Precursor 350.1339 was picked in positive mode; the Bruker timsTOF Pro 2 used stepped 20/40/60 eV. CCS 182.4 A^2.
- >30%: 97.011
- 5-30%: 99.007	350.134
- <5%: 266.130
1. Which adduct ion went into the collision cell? [M+H]+
2. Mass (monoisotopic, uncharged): 349.1260
3. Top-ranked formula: C17H20FN3O2S
4. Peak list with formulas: 97.011 C5H5S+
5. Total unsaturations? 9
6. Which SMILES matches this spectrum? Cn1ccc(C(=O)NCC2CC(F)CN2Cc2cccs2)cc1=O
